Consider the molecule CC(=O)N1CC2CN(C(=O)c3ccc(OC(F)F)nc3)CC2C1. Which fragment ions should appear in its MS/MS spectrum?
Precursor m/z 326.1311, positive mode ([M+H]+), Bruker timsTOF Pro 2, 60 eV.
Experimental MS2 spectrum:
66.034 | 20; 94.029 | 211; 122.024 | 999; 124.020 | 29; 172.021 | 50
